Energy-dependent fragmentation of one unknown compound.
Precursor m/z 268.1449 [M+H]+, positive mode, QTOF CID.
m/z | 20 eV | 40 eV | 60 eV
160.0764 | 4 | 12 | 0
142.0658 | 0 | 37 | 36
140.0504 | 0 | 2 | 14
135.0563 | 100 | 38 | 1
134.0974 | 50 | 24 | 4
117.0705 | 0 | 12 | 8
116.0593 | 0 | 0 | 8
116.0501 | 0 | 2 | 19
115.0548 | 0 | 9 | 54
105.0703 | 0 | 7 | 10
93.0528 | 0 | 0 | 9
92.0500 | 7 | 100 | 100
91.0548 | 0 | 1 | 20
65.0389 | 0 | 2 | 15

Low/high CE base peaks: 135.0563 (C7H7N2O+) / 92.0500 (C6H6N+).
{"fragments": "160.0764 C10H10NO+, 142.0658 C10H8N+, 140.0504 C10H6N+, 135.0563 C7H7N2O+, 134.0974 C9H12N+, 117.0705 C9H9+, 116.0501 C8H6N+, 115.0548 C9H7+", "formula": "C16H17N3O", "name": "N-[(pyridin-2-yl)methyl]-1,2,3,4-tetrahydroisoquinoline-2-carboxamide", "smiles": "O=C(NCc1ccccn1)N1CCc2ccccc2C1"}
